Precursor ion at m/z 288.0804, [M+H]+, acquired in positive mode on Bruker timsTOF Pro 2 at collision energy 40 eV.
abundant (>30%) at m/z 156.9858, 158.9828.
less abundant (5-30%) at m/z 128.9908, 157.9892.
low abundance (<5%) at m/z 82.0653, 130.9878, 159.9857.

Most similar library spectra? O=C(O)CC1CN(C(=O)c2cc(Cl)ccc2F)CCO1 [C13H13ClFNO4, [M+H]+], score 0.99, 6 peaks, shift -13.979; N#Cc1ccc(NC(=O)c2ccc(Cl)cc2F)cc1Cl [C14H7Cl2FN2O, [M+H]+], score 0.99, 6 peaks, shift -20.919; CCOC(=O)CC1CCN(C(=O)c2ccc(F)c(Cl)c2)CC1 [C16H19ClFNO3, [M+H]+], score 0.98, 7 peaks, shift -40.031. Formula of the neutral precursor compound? C13H15ClFNO3. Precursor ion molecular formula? C13H16ClFNO3+. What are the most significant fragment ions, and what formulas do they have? 156.9858 C7H3ClFO+; 128.9908 C6H3ClF+; 82.0653 C5H8N+. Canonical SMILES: COC1CC(CO)N(C(=O)c2ccc(Cl)cc2F)C1.
